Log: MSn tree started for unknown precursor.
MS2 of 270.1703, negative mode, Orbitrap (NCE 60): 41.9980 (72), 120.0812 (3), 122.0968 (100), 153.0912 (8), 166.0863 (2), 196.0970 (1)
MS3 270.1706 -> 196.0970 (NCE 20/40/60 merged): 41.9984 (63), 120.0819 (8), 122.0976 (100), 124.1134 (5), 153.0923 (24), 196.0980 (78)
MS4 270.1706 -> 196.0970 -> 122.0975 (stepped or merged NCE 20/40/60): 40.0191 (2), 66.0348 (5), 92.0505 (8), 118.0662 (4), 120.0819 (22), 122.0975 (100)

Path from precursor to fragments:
C14H24NO4- -(C4H10O)-> C10H14NO3- -(C2H2O3)-> C8H12N-
- Determine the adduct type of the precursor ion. [M-H]-
- Formula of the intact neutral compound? C14H25NO4
- Proposed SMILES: CC(C)(C)OC(=O)NC(CC1CCCCC1)C(=O)O
- Title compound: Boc-dl-cha-oh
